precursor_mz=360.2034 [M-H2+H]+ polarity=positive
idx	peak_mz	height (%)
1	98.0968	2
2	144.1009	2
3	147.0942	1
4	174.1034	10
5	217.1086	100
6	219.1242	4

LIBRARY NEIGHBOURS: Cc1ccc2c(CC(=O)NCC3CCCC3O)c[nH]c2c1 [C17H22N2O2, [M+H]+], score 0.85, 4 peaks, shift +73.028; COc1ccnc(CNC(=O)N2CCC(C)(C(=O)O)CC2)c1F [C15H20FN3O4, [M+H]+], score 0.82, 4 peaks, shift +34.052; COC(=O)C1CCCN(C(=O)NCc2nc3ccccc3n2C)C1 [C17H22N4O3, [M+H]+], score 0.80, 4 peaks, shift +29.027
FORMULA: C18H27N5O3
PRECURSOR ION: C18H26N5O3+
FRAGMENTS: 219.1242 C11H15N4O+; 217.1086 C11H13N4O+; 174.1034 C10H12N3+
GROUPS: carboxylic acid; urea; piperidine; pyrrolidine; pyrimidine
SMILES: c1(N2CCCC2)nc(C)cc(CNC(=O)N2CCCC(C)(C(=O)O)C2)n1
NAME: 3-methyl-1-({[6-methyl-2-(pyrrolidin-1-yl)pyrimidin-4-yl]methyl}carbamoyl)piperidine-3-carboxylic acid
INSTRUMENT: Bruker timsTOF Pro 2
COLLISION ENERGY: 40 eV
CCS: 176.4
